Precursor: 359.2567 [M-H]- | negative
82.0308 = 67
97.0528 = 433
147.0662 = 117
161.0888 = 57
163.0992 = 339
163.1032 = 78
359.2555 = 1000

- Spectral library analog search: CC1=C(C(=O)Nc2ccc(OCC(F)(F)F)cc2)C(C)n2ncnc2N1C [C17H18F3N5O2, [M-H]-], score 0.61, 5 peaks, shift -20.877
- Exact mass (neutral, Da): 360.2638
- Empirical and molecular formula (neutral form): C19H32N6O
- Which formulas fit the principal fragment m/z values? 163.0992 C8H11N4-, 147.0662 C7H7N4-, 97.0528 C3H5N4-, 82.0308 C4H4NO-
- How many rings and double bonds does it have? 7
- What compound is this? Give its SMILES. CC1=C(C(=O)NCC2(N(C)C)CCCCCC2)C(C)n2ncnc2N1C
- Which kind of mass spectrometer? Bruker timsTOF Pro 2
- Collision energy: stepped 20/40/60 eV
- CCS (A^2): 194.7
